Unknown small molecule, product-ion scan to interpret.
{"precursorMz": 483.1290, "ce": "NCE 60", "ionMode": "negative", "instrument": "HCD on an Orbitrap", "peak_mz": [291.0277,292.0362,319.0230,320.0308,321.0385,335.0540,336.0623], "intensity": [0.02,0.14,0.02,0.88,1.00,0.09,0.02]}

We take [M-H]-, so the intact neutral weighs 483.1290 + 1.0073 = 484.1363 Da.
We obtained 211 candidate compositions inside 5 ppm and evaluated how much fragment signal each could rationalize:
C22H22ClFN8S +0.4 ppm, 93%
C16H34FO9PS2 -0.6 ppm, 100%
C24H19F3N4O4 +0.9 ppm, 100%
C25H24O10 -1.4 ppm, 100%
Equal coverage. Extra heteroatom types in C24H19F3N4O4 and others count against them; C25H24O10 stands (-1.4 ppm, RDBE 14).
Annotated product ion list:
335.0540 C19H11O6-, loss of C6H12O4
321.0385 C18H9O6-, loss of C7H14O4
292.0362 C17H8O5-, loss of C8H15O5
What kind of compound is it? Organic oxygen compounds > Organooxygen compounds > Carbohydrates and carbohydrate conjugates
All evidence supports C25H24O10 with the connectivity COc1c(-c2ccc(O)cc2)cc(OC)c2c1oc1cc(O)c(OC3OC(CO)C(O)C3O)cc12.
